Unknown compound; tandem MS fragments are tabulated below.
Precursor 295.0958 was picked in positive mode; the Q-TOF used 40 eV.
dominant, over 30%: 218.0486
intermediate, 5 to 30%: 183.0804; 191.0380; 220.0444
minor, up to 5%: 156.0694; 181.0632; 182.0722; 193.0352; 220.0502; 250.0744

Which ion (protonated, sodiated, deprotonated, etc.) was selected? [M+H]+. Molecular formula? C13H15ClN4O2. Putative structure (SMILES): COC1CC(C(N)=O)N(c2ncc(Cl)c(C)c2C#N)C1.
